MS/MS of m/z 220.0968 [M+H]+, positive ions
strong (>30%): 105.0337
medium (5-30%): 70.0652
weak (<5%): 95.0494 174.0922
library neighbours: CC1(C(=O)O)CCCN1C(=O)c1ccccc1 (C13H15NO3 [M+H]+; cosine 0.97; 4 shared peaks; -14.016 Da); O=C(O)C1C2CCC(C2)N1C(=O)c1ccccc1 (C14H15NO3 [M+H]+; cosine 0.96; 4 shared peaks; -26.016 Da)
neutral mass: 219.0895
formula: C12H13NO3
fragments: 105.0337 C7H5O+, 70.0652 C4H8N+
smiles: O=C(O)C1CCCN1C(=O)c1ccccc1
instrument: Orbitrap ID-X
collision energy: NCE 30%
